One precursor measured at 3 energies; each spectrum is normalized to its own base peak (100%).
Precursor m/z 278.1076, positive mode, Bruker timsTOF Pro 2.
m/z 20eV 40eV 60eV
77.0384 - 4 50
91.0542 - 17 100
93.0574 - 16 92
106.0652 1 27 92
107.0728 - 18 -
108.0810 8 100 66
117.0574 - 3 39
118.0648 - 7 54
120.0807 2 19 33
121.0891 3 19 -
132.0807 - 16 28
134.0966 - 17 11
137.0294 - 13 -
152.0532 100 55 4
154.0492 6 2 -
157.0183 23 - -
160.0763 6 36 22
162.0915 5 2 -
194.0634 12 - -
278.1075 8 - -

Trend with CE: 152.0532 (C8H10NS+) dominant early, 91.0542 (C7H7+) dominant late.
Adduct: [M+H]+
Fragments: 194.0634 C10H12NOS+, 160.0763 C10H10NO+, 157.0183 C4H5N4OS+, 152.0532 C8H10NS+, 134.0966 C9H12N+, 132.0807 C9H10N+, 121.0891 C8H11N+, 120.0807 C8H10N+
Formula: C12H15N5OS
Smiles: Cc1cccc(NC(=O)CSc2nnnn2C)c1C
Name: N-(2,3-dimethylphenyl)-2-[(1-methyl-1H-1,2,3,4-tetrazol-5-yl)sulfanyl]acetamide
